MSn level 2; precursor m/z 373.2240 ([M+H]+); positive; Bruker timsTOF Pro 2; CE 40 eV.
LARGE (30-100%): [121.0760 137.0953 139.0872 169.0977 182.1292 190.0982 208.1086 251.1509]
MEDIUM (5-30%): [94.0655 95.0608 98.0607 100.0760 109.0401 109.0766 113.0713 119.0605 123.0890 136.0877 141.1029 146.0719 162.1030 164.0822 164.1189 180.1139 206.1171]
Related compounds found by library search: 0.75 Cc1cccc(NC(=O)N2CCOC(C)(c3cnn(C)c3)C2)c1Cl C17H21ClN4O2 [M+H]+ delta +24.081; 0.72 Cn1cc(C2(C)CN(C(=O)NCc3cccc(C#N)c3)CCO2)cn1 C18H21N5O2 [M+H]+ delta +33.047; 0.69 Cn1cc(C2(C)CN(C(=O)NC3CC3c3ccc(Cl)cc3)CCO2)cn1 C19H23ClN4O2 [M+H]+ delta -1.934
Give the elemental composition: C20H28N4O3
Sum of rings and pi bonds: 9
Give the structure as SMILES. Cc1cc(C)cc(OCCNC(=O)N2CCOC(C)(c3cnn(C)c3)C2)c1
